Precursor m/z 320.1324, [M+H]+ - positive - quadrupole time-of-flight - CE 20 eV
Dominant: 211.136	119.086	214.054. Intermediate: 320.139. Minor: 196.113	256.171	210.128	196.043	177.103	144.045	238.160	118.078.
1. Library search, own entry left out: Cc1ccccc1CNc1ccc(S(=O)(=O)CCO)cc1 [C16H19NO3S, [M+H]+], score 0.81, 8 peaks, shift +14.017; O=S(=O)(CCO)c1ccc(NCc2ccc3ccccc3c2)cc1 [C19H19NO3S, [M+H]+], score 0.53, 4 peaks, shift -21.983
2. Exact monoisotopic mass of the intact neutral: 319.1242
3. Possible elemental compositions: C12H24F3NOS2 (-0.1 ppm), C9H23ClFN5O2S (+1.9 ppm), C17H21NO3S (+2.8 ppm); 41 CHNOPSFCl formulas within 10 ppm
4. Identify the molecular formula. C17H21NO3S
5. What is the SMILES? Cc1cc(C)cc(CNc2ccc(S(=O)(=O)CCO)cc2)c1
